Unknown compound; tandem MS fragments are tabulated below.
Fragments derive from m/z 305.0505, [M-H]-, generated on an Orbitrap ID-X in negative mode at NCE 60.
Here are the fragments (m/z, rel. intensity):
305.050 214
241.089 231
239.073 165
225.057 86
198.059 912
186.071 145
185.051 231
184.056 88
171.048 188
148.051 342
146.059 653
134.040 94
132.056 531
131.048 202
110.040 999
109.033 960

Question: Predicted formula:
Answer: C13H11FN4O2S
Question: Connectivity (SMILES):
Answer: Cc1nnc2ccc(S(=O)(=O)Nc3ccc(F)cc3)cn12
